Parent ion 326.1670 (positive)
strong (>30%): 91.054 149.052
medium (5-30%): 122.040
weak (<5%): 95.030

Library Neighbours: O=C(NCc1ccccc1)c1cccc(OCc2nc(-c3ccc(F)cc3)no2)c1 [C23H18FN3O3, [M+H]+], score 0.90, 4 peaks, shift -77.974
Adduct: [M+H]+
Formula: C19H20FN3O
Precursor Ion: C19H21FN3O+
Smiles: O=C(NCc1nc2cc(F)ccc2[nH]1)C(CCC)c1ccccc1
Name: N-[(5-fluoro-1H-1,3-benzodiazol-2-yl)methyl]-2-phenylpentanamide
Instrument: Bruker timsTOF Pro 2
Collision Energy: 60 eV
Ccs: 183.2
